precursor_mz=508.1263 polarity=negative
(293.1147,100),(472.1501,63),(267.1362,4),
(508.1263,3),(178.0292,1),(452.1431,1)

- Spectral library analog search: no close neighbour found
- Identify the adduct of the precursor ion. [M+Cl]-
- From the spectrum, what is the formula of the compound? C22H19F4N7O
- Major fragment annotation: 472.1501 C22H18F4N7O-, 267.1362 C14H15N6-
- Superclass/class: Organoheterocyclic compounds > Azoles > Pyrazoles
- Give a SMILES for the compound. CC(C)n1nc(-c2ccc(NC(=O)Nc3cc(C(F)(F)F)ccc3F)cc2)c2c(N)ncnc21
- Assigned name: AD80
- MS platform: Orbitrap ID-X
- CE: NCE 15
